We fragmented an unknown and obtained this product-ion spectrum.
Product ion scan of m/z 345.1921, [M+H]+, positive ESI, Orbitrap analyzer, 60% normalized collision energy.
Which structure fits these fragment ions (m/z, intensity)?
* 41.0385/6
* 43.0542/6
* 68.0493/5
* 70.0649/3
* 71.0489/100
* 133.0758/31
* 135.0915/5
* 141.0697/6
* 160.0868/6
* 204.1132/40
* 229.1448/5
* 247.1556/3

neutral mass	344.1848
formula	C18H24N4O3
groups	amide, piperazine, pyrimidine
smiles	Cc1cc(C(=O)N2CCN(C(=O)C3CCCO3)CC2)nc(C2CC2)n1
